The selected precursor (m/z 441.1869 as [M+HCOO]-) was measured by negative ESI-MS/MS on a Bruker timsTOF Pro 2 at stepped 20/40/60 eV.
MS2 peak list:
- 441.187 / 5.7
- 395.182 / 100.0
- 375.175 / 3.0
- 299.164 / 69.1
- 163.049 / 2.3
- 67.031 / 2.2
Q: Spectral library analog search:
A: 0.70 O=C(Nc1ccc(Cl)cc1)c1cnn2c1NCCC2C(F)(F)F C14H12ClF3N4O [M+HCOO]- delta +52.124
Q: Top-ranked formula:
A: C18H23F3N6O
Q: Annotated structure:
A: CN1CCN(c2ncccc2CNC(=O)c2cnn(CCC(F)(F)F)c2)CC1
